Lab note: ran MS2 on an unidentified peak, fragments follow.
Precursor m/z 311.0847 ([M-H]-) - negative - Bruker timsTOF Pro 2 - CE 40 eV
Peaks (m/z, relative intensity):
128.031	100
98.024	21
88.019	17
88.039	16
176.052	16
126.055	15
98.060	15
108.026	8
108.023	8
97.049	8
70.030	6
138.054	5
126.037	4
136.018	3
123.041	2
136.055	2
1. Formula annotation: C14H14F2N2O4
2. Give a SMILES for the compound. C1C(=O)N(c2ccc(F)cc2F)CC1C(=O)NC(C)C(=O)O
